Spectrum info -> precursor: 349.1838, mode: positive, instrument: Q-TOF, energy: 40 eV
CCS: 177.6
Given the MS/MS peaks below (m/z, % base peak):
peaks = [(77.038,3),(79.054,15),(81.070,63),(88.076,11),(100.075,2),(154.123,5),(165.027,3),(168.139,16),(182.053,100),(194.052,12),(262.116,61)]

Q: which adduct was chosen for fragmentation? [M+H]+
Best-fit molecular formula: C18H22F2N4O
Compound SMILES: Fc1cc2ncnc(NCC3(N4CCOCC4)CCCC3)c2cc1F
